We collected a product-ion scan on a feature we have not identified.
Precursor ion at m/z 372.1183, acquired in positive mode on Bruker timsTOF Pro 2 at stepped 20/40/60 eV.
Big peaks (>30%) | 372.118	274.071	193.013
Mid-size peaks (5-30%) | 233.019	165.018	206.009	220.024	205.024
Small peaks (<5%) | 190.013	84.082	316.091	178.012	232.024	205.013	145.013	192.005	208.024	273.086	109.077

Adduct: [M+H-CH3OH]+
Neutral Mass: 403.1366
Precursor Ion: C19H19FN3O2S+
Fragments: 274.071 C15H13FNOS+, 193.013 C10H6FOS+, 165.018 C9H6FS+
Diagnostic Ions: 84.082 = tetrahydropyridinium (piperidine type)
Formula: C20H22FN3O3S
Rdbe: 11
Groups: amide, methoxy, benzene ring, piperidine, thiophene, aryl fluoride
Smiles: CCc1nc(C2CCCCN2C(=O)c2sc3cccc(F)c3c2COC)no1
